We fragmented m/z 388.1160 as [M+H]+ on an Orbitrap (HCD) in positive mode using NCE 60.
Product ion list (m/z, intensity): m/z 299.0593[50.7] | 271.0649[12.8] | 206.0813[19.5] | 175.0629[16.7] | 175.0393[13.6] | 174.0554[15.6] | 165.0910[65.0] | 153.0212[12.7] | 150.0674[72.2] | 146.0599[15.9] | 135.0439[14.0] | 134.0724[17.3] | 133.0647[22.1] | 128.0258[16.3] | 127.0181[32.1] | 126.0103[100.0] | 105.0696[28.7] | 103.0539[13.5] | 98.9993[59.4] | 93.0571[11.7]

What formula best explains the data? C18H18ClN5O3
Which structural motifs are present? amide, methoxy, benzene ring, aryl chloride
Compound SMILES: COc1ccc(CCNC(=O)c2nnn(-c3ccc(Cl)cc3)n2)cc1OC
